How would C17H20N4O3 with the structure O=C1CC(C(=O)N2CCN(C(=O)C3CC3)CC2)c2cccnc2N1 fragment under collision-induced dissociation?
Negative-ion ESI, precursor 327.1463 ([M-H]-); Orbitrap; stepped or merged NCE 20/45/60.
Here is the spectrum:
41.9984	10	CNO-
84.0455	58	C4H6NO-
98.0613	5	C5H8NO-
117.0460	8	C7H5N2-
119.0617	4	C7H7N2-
129.0460	12	C8H5N2-
133.0405	4	C7H5N2O-
145.0408	29	C8H5N2O-
147.0562	26	C8H7N2O-
153.1032	26	C8H13N2O-
158.0488	8	C9H6N2O-
163.0514	4	C8H7N2O2-
173.0717	51	C10H9N2O-
327.1457	100	C17H19N4O3-
